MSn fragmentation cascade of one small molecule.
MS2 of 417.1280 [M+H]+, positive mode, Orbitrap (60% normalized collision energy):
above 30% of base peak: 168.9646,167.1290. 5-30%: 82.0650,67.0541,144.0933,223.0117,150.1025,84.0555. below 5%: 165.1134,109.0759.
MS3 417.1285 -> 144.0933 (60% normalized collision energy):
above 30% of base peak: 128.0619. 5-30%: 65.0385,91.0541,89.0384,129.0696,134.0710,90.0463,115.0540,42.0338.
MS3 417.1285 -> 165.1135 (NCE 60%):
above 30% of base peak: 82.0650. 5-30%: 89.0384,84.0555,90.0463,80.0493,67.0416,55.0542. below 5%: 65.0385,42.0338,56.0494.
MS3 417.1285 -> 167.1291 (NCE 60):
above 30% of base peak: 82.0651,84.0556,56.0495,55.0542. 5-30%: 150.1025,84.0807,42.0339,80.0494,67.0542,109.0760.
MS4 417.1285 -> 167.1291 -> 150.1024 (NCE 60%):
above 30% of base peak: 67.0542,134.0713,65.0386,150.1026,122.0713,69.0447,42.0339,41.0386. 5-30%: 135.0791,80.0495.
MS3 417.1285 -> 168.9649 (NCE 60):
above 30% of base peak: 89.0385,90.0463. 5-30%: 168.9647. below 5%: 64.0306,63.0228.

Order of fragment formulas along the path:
C20H26BrN4O+ -(C9H14BrN4O)-> C11H12+
C20H26BrN4O+ -(C12H13BrO)-> C8H13N4+
C20H26BrN4O+ -(C12H11BrO)-> C8H15N4+ -(H3N)-> C8H12N3+
C20H26BrN4O+ -(C13H20N4O)-> C7H6Br+
Question: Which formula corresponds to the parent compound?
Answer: C20H25BrN4O
Question: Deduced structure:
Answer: Cn1cnnc1C1CCN(C(=O)C2(c3cccc(Br)c3)CCCC2)CC1
